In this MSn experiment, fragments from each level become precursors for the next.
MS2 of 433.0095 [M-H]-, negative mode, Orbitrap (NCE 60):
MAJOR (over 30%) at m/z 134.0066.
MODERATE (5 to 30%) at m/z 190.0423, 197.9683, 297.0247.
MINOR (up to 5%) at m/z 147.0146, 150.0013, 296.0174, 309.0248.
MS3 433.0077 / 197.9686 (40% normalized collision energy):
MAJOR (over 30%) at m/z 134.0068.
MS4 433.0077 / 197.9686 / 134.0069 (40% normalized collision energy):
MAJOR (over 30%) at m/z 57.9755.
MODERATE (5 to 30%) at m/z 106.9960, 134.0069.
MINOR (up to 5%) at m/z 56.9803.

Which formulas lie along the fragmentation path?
C19H14ClN2O4S2-, minus C12H10ClNO2 gives C7H4NO2S2-, minus O2S gives C7H4NS-
formula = C19H15ClN2O4S2
class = Organoheterocyclic compounds / Benzothiazoles
name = Lanifibranor
smiles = O=C(O)CCCc1cc2cc(Cl)ccc2n1S(=O)(=O)c1ccc2ncsc2c1
